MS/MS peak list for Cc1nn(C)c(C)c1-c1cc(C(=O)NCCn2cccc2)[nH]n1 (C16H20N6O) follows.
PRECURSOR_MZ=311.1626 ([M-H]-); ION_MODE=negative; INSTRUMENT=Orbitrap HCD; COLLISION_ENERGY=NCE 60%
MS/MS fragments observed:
abundant:
66.0341
less abundant:
40.0187, 175.0974, 160.0741, 41.9979
low abundance:
119.0478, 134.0712
